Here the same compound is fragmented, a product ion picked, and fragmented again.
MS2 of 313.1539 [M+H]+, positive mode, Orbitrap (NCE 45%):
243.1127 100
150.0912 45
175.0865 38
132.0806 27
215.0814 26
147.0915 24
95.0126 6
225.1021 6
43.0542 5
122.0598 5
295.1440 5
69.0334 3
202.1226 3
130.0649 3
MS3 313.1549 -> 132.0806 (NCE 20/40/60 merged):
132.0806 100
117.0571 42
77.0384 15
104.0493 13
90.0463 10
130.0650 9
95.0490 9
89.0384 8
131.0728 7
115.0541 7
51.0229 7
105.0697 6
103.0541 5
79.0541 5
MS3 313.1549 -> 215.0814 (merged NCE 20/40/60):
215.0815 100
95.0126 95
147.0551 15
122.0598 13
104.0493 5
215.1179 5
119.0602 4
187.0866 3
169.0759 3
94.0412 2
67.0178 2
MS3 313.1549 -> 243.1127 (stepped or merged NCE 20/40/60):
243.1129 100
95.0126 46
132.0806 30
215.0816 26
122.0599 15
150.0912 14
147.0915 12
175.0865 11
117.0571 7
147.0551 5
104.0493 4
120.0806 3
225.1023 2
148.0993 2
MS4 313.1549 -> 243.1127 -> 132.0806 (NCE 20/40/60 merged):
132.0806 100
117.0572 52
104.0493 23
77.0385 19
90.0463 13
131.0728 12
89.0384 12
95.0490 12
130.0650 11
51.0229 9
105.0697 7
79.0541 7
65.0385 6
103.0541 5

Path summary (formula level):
C18H21N2O3+ -(C9H11NO3)-> C9H10N+
C18H21N2O3+ -(C6H10O)-> C12H11N2O2+
C18H21N2O3+ -(C4H6O)-> C14H15N2O2+ -(C5H5NO2)-> C9H10N+
{"formula": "C18H20N2O3", "smiles": "N(C(=O)c1ccco1)c1ccc2c(c1)N(C(=O)C(C)C)CCC2"}
